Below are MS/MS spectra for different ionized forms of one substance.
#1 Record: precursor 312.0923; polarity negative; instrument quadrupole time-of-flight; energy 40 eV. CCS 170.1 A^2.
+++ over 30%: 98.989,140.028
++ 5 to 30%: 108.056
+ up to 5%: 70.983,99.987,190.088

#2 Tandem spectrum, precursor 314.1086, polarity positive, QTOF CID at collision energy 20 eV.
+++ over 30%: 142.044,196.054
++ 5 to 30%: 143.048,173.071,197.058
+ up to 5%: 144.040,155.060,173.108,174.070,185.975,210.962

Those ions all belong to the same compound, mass 313.0996 from 312.0923 as [M-H]-, 313.1013 from 314.1086 as [M+H]+.
1. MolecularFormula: C15H15N5OS
2. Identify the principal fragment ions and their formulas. from the [M-H]- precursor, 140.028 C5H6N3S-, 108.056 C5H6N3-
3. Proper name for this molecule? N-(2-cyanophenyl)-3-[(4-cyclopropyl-4H-1,2,4-triazol-3-yl)sulfanyl]propanamide
4. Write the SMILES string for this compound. N#Cc1ccccc1NC(=O)CCSc1nncn1C1CC1
